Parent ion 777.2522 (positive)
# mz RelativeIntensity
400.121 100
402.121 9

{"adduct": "[2M+Na]+", "formula": "C20H19N5OS", "fragments": "400.121 C20H19N5NaOS+", "instrument": "Bruker timsTOF Pro 2", "collision_energy": "40 eV", "ccs": "267.5"}
